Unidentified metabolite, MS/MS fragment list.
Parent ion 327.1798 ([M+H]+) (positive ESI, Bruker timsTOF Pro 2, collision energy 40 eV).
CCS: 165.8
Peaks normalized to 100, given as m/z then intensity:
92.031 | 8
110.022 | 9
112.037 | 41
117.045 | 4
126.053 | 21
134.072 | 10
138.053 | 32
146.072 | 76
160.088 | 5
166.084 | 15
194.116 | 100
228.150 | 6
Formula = C16H21F3N4
Smiles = Cc1ccc(NCCC2CCN(CC(F)(F)F)CC2)nc1C#N
Name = 3-methyl-6-({2-[1-(2,2,2-trifluoroethyl)piperidin-4-yl]ethyl}amino)pyridine-2-carbonitrile
